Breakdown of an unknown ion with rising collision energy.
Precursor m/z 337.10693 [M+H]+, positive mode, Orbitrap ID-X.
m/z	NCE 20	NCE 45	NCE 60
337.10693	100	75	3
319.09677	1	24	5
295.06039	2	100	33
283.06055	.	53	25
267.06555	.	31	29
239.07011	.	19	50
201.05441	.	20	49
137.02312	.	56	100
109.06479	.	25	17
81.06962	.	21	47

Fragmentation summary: 319.09677 C20H15O4+, 295.06039 C17H11O5+, 267.06555 C16H11O4+. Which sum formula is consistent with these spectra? C20H16O5. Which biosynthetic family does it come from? Shikimates and Phenylpropanoids / Isoflavonoids / Isoflavones. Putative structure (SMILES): CC1(C)C=Cc2c(ccc(-c3coc4cc(O)ccc4c3=O)c2O)O1. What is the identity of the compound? Glabrone.
